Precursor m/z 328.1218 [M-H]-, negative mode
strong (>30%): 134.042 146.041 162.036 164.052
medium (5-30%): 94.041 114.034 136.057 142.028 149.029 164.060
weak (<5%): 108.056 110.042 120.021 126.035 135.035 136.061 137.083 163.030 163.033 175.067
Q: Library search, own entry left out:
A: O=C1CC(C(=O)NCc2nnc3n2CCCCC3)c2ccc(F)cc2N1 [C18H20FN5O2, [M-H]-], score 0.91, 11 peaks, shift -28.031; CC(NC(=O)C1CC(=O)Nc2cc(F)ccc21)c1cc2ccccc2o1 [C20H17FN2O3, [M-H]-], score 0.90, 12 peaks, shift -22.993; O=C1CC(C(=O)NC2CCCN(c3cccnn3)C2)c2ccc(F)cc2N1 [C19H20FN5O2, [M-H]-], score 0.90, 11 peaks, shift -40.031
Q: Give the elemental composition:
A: C16H16FN5O2
Q: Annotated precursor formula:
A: C16H15FN5O2-
Q: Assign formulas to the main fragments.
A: 164.052 C9H7FNO-; 162.036 C9H5FNO-; 146.041 C9H5FN-; 136.057 C8H7FN-; 134.042 C8H5FN-; 114.034 C8H4N-; 110.042 C6H5FN-; 94.041 C4H4N3-
Q: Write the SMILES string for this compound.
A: n1ccnc(NCCNC(=O)C2CC(=O)Nc3cc(F)ccc32)c1
Q: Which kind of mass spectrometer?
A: Bruker timsTOF Pro 2
Q: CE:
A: 60 eV
Q: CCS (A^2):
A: 172.7
